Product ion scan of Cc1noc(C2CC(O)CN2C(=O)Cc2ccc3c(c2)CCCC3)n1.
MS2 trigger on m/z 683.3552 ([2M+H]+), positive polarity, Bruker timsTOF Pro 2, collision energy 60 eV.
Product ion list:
170.0931 ; intensité 0.72
145.1012 ; intensité 0.84
105.0335 ; intensité 0.22
86.0613 ; intensité 1.00
